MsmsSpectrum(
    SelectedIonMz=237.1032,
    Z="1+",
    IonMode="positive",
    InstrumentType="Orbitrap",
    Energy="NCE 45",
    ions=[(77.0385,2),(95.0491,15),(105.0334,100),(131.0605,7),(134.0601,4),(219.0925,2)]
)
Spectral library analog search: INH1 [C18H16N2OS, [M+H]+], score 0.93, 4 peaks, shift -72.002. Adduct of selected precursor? [M+H]+. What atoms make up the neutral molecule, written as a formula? C15H12N2O. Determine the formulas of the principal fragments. 131.0605 C8H7N2+; 105.0334 C7H5O+. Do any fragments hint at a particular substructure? 105.0334 = benzoyl, 77.0385 = phenyl. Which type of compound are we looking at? Indoles. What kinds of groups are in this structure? amide, benzene ring, indole. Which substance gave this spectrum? N-(1H-indol-5-yl)benzamide. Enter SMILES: O=C(Nc1ccc2[nH]ccc2c1)c1ccccc1.
